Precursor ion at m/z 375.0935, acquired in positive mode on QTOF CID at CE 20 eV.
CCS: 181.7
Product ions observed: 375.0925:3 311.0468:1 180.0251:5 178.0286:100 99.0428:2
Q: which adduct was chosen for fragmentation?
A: [M+H]+
Q: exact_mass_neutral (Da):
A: 374.0860
Q: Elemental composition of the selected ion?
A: C14H17F2N4O4S+
Q: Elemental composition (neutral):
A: C14H16F2N4O4S
Q: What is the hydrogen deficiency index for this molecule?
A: 8
Q: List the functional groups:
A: sulfone; urea; benzene ring; aryl fluoride
Q: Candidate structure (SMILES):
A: CC(CNC(=O)Nc1nc(CS(C)(=O)=O)no1)c1ccc(F)cc1F
